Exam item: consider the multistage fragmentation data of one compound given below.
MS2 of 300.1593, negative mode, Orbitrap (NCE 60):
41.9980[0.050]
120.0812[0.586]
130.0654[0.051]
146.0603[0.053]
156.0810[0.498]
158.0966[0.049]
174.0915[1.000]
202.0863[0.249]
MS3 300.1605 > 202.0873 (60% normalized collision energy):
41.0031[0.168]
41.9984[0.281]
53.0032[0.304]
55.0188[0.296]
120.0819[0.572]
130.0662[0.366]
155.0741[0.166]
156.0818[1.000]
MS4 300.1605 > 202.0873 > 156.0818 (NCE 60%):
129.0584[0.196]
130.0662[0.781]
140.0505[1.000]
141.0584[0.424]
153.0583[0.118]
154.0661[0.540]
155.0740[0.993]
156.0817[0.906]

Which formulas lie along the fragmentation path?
C18H22NO3- -(C6H10O)-> C12H12NO2- -(CH2O2)-> C11H10N-
Q: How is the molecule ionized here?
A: [M-H]-
Q: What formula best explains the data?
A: C18H23NO3
Q: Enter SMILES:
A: Cc1ccc(C)c(NC(=O)C2CC(=O)OC23CCCCC3)c1
